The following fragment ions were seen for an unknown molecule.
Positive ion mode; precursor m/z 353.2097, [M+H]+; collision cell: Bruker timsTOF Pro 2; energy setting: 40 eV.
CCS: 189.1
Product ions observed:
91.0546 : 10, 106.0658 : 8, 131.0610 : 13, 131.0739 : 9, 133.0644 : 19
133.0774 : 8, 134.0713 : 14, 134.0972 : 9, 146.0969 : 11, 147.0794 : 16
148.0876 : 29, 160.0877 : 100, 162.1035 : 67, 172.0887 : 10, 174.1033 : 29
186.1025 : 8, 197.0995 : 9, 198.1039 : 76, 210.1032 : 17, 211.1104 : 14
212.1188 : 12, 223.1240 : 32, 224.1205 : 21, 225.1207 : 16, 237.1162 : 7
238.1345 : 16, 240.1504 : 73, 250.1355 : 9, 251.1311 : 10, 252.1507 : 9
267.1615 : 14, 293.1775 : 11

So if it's [M+H]+, the molecule itself is 353.2097 - 1.0073 = 352.2024 Da.
The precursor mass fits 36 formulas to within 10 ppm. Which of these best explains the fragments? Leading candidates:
C16H25FN6O2 +0.3 ppm, 61%
C17H29N4O2P -1.1 ppm, 59%
C21H27F3O +2.9 ppm, 60%
C19H24N6O +3.6 ppm, 96%
C23H28O3 -4.0 ppm, 70%
Result: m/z 223.1240 explained (C15H15N2+, C19H24N6O); not explained (C23H28O3).
We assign C19H24N6O, which fits the MS/MS peaks best (+3.6 ppm; RDBE = 11).
Peak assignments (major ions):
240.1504 C15H18N3+, loss of C4H7N3O
224.1205 C14H14N3+, loss of C5H11N3O
223.1240 C15H15N2+, loss of C4H10N4O
210.1032 C13H12N3+, loss of C6H13N3O
198.1039 C12H12N3+, loss of C7H13N3O
174.1033 C10H12N3+, loss of C9H13N3O
162.1035 C9H12N3+, loss of C10H13N3O
160.0877 C9H10N3+, loss of C10H15N3O
148.0876 C8H10N3+, loss of C11H15N3O
Spectrum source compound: COCc1n[nH]c(C2CN(c3nc(C)cc(C)c3C#N)CC2C2CC2)n1, C19H24N6O.
